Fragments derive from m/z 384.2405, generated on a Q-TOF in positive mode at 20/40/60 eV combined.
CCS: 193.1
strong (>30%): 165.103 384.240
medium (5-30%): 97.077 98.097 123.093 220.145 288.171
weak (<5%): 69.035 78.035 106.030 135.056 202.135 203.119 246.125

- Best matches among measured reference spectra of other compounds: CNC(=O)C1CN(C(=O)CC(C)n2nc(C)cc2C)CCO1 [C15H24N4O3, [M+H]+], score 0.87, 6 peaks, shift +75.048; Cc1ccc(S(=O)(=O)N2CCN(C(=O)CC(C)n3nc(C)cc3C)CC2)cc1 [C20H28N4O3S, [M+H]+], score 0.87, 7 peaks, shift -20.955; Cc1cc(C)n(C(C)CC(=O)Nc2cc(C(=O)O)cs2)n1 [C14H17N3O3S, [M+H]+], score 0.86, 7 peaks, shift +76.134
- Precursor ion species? [M+H]+
- Which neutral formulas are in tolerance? C20H34ClN3O2 (-1.9 ppm), C21H29N5O2 (+2.9 ppm), C17H34FNO7 (+3.4 ppm), C16H35FN3O4P (-4.4 ppm), C18H33N5O2S (-5.9 ppm); 35 CHNOPSFCl formulas within 10 ppm
- Formula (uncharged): C21H29N5O2
- Anyone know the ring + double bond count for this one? 10
- Structure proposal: Cc1cc(C)n(C(C)CC(=O)N2CCC(CNC(=O)c3ccccn3)CC2)n1
